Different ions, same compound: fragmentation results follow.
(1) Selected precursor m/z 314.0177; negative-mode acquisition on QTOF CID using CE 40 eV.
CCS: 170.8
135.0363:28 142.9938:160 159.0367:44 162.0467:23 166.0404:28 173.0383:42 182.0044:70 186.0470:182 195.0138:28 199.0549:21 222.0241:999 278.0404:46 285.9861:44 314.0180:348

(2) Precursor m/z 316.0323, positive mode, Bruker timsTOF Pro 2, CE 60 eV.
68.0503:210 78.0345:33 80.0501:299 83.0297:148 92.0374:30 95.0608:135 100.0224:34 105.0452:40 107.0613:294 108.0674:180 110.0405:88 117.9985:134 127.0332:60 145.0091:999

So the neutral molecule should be 315.0250 from 314.0177 as [M-H]-, 315.0250 from 316.0323 as [M+H]+.
Q: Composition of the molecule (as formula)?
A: C12H11ClFN3O2S
Q: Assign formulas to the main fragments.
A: from the [M+H]+ precursor, 110.0405 C6H5FN+; 108.0674 C6H8N2+; 105.0452 C6H5N2+; 95.0608 C5H7N2+
Q: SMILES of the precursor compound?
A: O=S(=O)(Nc1ccc(F)c(Cl)c1)c1cnc2n1CCC2
